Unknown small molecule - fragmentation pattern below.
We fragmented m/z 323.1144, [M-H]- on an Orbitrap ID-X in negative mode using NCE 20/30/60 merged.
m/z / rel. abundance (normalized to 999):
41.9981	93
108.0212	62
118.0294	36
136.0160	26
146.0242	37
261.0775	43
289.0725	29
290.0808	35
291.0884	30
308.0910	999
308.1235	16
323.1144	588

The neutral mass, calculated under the [M-H]- assumption, is 323.1144 + 1.0073 = 324.1217 Da.
The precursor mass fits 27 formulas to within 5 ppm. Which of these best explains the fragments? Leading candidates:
C9H17F5N4O3 -1.2 ppm, 92%
C17H16N4O3 -1.7 ppm, 97%
C9H18ClFN8O2 -2.6 ppm, 90%
The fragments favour C17H16N4O3 (-1.7 ppm; RDBE 12).
Diagnostic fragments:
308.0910 C16H12N4O3-, loss of a methyl radical (CH3)
291.0884 C16H11N4O2-, loss of methanol (CH4O)
290.0808 C16H10N4O2-, loss of CH5O
261.0775 C15H9N4O-, loss of C2H6O2
146.0242 C8H4NO2-, loss of C9H11N3O
118.0294 C7H4NO-, loss of C10H11N3O2
41.9981 CNO-, loss of C16H15N3O2; cyanate
Q: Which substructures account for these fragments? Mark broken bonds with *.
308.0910 *Oc1ccc(O)c(C(=O)NCc2ccc(-n3ccnc3)nc2)c1
291.0884 *c1ccc(O)c(C(=O)NCc2ccc(-n3ccnc3)nc2)c1
290.0808 *Oc1ccc(*)c(C(=O)NCc2ccc(-n3ccnc3)nc2)c1
Formula C17H16N4O3 - structure C(NC(=O)c1cc(OC)ccc1O)c1ccc(-n2ccnc2)nc1.
